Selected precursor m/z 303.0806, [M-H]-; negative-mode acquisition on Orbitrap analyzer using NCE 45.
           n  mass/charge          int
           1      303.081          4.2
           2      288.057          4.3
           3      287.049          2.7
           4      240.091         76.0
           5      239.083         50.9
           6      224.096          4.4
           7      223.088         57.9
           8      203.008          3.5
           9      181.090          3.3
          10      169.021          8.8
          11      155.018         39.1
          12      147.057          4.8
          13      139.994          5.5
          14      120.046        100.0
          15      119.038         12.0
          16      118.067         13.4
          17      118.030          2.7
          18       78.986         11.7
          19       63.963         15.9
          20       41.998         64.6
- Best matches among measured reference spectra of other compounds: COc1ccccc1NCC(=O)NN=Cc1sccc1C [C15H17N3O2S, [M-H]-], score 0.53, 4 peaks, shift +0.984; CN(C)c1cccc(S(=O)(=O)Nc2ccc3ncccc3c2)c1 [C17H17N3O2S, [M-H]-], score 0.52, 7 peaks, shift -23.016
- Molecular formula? C15H16N2O3S
- From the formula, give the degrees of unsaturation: 9
- Suggested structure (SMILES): CS(=O)(=O)c1ccc(NCc2ccc(C(N)=O)cc2)cc1
